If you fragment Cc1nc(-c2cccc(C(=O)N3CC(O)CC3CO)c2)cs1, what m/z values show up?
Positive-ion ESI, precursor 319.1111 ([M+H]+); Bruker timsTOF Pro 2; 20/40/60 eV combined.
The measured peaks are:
319.1125:36 202.0334:100 174.0383:92 173.0301:3 159.0146:4 133.0115:13 100.0762:10 89.0390:13
Ion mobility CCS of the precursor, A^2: 177.0
